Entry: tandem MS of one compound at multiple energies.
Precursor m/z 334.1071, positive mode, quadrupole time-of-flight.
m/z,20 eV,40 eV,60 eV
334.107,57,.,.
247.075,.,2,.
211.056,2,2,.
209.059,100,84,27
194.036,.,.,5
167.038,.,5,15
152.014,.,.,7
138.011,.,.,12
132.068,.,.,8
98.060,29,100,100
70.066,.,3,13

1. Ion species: [M+H]+
2. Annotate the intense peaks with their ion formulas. 98.060 C5H8NO+, 70.066 C4H8N+
3. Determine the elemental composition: C15H16ClN5O2
4. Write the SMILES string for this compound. CN1C(=O)CCC1C(=O)Nc1nc(-c2ccccc2Cl)nn1C
